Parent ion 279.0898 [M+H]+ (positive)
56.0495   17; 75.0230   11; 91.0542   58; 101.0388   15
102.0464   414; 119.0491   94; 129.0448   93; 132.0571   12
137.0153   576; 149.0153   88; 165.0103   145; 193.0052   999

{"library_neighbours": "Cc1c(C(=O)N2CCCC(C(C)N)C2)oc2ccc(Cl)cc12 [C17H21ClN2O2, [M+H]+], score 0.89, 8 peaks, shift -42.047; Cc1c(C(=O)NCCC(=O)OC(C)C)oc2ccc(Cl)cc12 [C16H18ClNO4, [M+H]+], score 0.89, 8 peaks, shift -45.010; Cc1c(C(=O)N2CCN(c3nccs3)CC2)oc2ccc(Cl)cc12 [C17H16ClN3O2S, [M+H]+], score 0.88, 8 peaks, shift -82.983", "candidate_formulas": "C7H14F4N4OS (+0.3 ppm), C11H18O6S (+0.4 ppm), C14H15ClN2O2 (+1.1 ppm), C10H13F3N4S (+4.4 ppm), C12H20ClO3P (-4.8 ppm); 18 CHNOPSFCl formulas within 5 ppm", "formula": "C14H15ClN2O2", "fragments": "193.0052 C10H6ClO2+, 137.0153 C8H6Cl+, 102.0464 C8H6+", "smiles": "Cc1c(C(=O)N2CCNCC2)oc2c(Cl)cccc12", "instrument": "Orbitrap ID-X", "collision_energy": "60% (normalized)"}
